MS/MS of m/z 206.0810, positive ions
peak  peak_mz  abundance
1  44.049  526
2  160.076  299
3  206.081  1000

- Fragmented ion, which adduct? [M+H]+
- what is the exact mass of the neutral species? 205.0739
- Formula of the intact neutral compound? C11H11NO3
- Formula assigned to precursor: C11H12NO3+
- Main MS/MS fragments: 160.076 C10H10NO+, 44.049 C2H6N+
- Which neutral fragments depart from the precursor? CH2O2 (formic acid (or H2O + CO)) to 160.076
- Compound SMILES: CN1CC(C(=O)O)c2ccccc2C1=O
- Instrument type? Orbitrap ID-X
- Collision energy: NCE 20%
